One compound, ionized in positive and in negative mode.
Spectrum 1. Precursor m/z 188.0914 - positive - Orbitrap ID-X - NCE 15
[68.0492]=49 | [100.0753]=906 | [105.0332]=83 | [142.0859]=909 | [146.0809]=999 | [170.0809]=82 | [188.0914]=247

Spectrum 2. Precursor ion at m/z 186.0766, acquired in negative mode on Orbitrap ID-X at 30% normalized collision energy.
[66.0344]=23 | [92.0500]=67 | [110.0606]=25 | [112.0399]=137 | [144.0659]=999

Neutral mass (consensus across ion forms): 187.0841 from 188.0914 as [M+H]+, 187.0839 from 186.0766 as [M-H]-
What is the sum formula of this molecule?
C8H13NO4
Main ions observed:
from the [M-H]- precursor, 144.0659 C6H10NO3-, 112.0399 C5H6NO2-, 92.0500 C6H6N-
Structure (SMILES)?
COC1CC(C(=O)O)N(C(C)=O)C1
